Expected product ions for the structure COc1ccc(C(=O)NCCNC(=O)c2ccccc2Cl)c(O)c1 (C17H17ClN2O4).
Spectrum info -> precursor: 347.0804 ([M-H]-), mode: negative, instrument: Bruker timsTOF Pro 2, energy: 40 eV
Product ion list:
108.0217:39 123.0454:30[C7H7O2-] 133.0162:26 135.0087:37[C7H3O3-] 136.0162:55 148.0398:42[C8H6NO2-] 151.0272:52 162.0187:23[C8H4NO3-] 162.0555:17[C9H8NO2-] 164.0348:30[C8H6NO3-] 165.0428:30 166.0512:100[C8H8NO3-] 177.0429:58 192.0663:67[C10H10NO3-] 235.0726:16[C11H11N2O4-] 347.0831:20[C17H16ClN2O4-]
